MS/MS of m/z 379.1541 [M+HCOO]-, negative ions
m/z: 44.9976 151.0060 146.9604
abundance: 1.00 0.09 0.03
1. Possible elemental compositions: C17H23ClN4O (-0.4 ppm), C10H22F4N6S (-1.1 ppm), C12H23ClF4N4 (+3.5 ppm), C14H24ClFN4O2 (-3.8 ppm); 21 CHNOPSFCl formulas within 5 ppm
2. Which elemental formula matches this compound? C17H23ClN4O
3. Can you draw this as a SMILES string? CC(C)(C)CC(C)(C)NC(=O)c1cc(-n2cnnc2)ccc1Cl
4. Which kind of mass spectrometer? Orbitrap ID-X
5. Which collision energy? 60% (normalized)
